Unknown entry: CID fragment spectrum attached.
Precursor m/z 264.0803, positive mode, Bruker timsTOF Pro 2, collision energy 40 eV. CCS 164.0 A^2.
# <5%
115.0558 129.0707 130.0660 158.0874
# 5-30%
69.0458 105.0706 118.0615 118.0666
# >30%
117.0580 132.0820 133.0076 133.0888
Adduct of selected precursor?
[M+H]+
From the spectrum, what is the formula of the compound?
C12H13N3O2S
What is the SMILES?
Cc1cccc2c1CCN2S(=O)(=O)c1cn[nH]c1
Known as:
4-methyl-1-(1H-pyrazole-4-sulfonyl)-2,3-dihydro-1H-indole
